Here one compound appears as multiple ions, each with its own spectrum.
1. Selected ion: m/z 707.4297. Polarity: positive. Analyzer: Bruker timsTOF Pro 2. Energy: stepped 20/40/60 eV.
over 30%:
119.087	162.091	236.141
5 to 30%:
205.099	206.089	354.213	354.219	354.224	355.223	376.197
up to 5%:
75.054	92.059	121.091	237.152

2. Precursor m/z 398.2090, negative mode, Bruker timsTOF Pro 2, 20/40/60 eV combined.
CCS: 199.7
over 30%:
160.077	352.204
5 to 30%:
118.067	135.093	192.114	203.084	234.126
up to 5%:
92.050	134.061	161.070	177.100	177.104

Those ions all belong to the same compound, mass 353.2112 from 707.4297 as [2M+H]+; 353.2108 from 398.2090 as [M+HCOO]-.
Q: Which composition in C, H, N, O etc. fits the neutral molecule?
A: C21H27N3O2
Q: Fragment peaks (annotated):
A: from the [M+HCOO]- precursor, 352.204 C21H26N3O2-; 203.084 C11H11N2O2-; 192.114 C10H14N3O-; 160.077 C10H10NO-; 118.067 C8H8N-
Q: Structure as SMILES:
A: CC(=O)Nc1cccc(C(C)NC(=O)N(C)C(C)c2ccc(C)cc2)c1
Q: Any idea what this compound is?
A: N-{3-[1-({methyl[1-(4-methylphenyl)ethyl]carbamoyl}amino)ethyl]phenyl}acetamide
